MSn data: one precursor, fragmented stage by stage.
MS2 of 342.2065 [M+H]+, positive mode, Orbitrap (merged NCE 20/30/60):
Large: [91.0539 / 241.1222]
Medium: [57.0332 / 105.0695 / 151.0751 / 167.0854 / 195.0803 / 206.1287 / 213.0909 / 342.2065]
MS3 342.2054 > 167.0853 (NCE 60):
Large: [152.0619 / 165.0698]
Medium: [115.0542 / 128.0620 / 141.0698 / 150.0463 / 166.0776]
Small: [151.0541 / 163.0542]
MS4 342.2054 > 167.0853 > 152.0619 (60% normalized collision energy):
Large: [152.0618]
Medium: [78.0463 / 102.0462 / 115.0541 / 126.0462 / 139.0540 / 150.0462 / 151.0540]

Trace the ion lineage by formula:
C21H28NO3+ -(C8H17NO3)-> C13H11+ -(CH3)-> C12H8+
{"formula": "C21H27NO3", "smiles": "CCOc1cccc(CNCC2CCCO2)c1OCc1ccccc1", "name": "1-[2-(benzyloxy)-3-ethoxyphenyl]-N-(tetrahydrofuran-2-ylmethyl)methanamine"}
